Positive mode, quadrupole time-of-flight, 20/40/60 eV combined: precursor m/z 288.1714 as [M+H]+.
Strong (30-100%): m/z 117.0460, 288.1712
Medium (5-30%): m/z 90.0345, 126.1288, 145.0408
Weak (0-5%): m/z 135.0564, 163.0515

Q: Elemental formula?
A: C16H21N3O2
Q: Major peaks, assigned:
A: 145.0408 C8H5N2O+, 126.1288 C8H16N+, 117.0460 C7H5N2+
Q: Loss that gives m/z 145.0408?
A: C8H17NO
Q: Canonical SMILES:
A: CCC1(CO)CCN(C(=O)c2ccc3cc[nH]c3n2)CC1
